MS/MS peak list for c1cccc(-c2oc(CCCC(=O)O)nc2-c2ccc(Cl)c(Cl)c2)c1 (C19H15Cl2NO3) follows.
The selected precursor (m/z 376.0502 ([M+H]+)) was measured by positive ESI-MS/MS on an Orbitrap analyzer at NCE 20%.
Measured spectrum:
376.051:51 358.040:100 330.045:4 172.955:21 105.070:4 105.033:16
